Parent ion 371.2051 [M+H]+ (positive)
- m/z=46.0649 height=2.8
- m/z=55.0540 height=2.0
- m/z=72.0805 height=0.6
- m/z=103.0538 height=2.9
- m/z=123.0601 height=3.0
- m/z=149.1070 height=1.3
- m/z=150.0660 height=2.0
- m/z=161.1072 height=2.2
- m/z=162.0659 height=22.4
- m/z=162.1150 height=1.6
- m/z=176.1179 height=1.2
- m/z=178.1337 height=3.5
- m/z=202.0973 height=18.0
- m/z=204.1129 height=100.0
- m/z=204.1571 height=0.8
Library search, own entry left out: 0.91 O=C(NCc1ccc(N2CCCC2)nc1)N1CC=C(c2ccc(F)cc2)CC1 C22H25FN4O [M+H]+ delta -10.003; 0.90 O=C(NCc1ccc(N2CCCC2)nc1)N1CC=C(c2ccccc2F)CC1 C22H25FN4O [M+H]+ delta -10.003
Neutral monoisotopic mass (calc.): 370.1980
Q: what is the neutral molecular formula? C18H25F3N4O
Top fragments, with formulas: 204.1129 C11H14N3O+; 202.0973 C11H12N3O+; 178.1337 C10H16N3+; 162.0659 C8H8N3O+
Propose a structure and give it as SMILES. C1(C(F)(F)F)CCC(NC(=O)NCc2ccnc(N3CCCC3)c2)CC1
Instrument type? Orbitrap ID-X
Which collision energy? 60% (normalized)
